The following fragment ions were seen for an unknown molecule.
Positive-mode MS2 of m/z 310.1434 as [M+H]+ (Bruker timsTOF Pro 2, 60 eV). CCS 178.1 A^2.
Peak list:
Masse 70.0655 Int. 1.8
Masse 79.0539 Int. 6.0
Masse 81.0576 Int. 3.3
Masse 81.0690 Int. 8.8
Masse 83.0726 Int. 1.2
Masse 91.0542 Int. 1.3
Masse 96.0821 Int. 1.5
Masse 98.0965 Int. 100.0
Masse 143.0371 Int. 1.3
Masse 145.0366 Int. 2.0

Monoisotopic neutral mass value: 309.1356
Elemental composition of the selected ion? C14H21ClN5O+
Anyone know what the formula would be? C14H20ClN5O
Q: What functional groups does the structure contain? secondary amine; pyrazole; aryl chloride
What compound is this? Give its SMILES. Cc1nn(Cc2nc(C3CCCCCN3)no2)c(C)c1Cl
